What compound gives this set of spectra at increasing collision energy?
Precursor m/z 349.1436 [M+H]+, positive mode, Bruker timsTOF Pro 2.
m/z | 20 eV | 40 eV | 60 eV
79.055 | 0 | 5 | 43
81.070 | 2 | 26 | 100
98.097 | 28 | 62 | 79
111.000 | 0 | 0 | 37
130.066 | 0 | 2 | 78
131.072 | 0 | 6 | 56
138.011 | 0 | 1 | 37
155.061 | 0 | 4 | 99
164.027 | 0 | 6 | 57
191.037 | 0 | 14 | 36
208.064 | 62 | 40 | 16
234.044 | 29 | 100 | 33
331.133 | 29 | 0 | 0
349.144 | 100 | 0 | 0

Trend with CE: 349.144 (C17H22ClN4O2+) dominant early, 81.070 (C6H9+) dominant late.
{"formula": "C17H21ClN4O2", "smiles": "Cc1cn(-c2ccc(Cl)cc2)nc1NC(=O)NC1CCCCC1O"}
